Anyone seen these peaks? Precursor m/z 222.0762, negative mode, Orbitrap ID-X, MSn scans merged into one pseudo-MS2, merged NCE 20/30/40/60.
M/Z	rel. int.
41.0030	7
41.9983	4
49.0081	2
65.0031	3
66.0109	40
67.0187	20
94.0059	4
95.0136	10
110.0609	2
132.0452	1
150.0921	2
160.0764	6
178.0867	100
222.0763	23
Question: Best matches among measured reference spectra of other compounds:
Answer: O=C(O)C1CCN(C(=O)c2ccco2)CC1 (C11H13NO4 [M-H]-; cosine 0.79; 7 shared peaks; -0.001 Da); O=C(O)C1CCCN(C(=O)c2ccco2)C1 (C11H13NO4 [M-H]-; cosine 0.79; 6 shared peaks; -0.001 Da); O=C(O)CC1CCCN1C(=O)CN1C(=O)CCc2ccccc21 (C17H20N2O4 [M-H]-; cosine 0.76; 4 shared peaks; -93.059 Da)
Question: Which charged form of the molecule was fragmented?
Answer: [M-H]-
Question: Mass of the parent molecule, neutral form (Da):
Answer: 223.0845
Question: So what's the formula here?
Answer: C11H13NO4
Question: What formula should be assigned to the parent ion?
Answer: C11H12NO4-
Question: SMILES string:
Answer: c1ccc(C(=O)N2CCCCC2C(=O)O)o1
